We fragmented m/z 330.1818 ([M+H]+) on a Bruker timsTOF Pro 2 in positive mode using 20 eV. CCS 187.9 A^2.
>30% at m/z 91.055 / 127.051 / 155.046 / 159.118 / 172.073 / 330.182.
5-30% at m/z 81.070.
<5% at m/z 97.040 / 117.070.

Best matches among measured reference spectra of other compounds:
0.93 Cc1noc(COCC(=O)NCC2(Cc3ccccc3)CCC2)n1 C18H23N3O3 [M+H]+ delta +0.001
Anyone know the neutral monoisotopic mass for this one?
329.1739
Formulas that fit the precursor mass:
C11H23N9OS (-0.3 ppm), C18H23N3O3 (+1.8 ppm), C15H30ClF2NS (-3.1 ppm), C18H23F4N (-6.5 ppm), C12H28ClN3O5 (+8.4 ppm); 36 CHNOPSFCl formulas within 10 ppm
Which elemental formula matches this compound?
C18H23N3O3
Main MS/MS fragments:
172.073 C6H10N3O3+, 159.118 C12H15+, 155.046 C6H7N2O3+, 127.051 C5H7N2O2+, 91.055 C7H7+
What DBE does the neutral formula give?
9
Output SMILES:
c1(C2CCC(NC(=O)COCc3nc(C)no3)CC2)ccccc1
